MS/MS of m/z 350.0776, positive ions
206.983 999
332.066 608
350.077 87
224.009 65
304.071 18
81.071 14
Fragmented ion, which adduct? [M+H]+. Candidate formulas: C15H15ClF3NO3 (+3.1 ppm), C9H17ClFN3O8 (+4.3 ppm), C16H8FN7O2 (-5.8 ppm); 105 CHNOPSFCl formulas within 10 ppm. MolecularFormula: C15H15ClF3NO3. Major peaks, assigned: 332.066 C15H14ClF3NO2+; 224.009 C8H6ClF3NO+; 206.983 C8H3ClF3O+. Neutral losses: H2O (water) to 332.066. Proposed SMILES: C1CC(NC(=O)c2cc(Cl)cc(C(F)(F)F)c2)CCC1C(=O)O. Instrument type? Bruker timsTOF Pro 2. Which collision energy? 20 eV. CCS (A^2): 178.8.
